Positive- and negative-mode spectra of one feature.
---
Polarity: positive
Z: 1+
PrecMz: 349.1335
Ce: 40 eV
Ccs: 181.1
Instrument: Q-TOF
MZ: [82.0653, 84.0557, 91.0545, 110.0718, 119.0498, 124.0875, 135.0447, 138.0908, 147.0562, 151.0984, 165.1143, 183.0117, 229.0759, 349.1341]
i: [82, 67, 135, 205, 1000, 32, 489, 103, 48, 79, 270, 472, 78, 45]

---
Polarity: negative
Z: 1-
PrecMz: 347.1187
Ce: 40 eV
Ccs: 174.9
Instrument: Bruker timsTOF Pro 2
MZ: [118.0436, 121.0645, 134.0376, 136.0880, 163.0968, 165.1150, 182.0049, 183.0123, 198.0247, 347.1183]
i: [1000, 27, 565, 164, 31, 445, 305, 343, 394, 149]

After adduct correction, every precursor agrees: 348.1262 from 349.1335 as [M+H]+, 348.1260 from 347.1187 as [M-H]-.
Formula: C16H20N4O3S
Fragments: from the [M+H]+ precursor, 183.0117 C8H7O3S+; 165.1143 C8H13N4+; 119.0498 C8H7O+; 110.0718 C5H8N3+; 91.0545 C7H7+
Smiles: Cc1nc(C2CCN(S(=O)(=O)c3ccc4c(c3)CCO4)CC2)n[nH]1
